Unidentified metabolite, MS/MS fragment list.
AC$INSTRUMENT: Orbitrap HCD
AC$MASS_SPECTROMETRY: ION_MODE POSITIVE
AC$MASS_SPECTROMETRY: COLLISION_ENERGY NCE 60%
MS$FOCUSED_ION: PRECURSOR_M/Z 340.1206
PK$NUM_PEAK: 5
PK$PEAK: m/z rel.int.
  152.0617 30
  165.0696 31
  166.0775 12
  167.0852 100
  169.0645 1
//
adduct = [M+H]+
precursor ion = C19H19ClN3O+
formula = C19H18ClN3O
rdbe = 12
smiles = Cc1c(Cl)c(C(=O)NC(c2ccccc2)c2ccccc2)nn1C
